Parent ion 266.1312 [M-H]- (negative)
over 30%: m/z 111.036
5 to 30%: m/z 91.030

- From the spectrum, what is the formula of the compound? C13H18FN3O2
- The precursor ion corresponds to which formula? C13H17FN3O2-
- Which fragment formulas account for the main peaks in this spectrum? 111.036 C5H4FN2-; 91.030 C5H3N2-
- DBE: 6
- Assigned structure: COCCC1(CNC(=O)Nc2ccncc2F)CC1
- Instrument: Bruker timsTOF Pro 2
- Which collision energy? 60 eV
- Collision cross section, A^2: 173.8
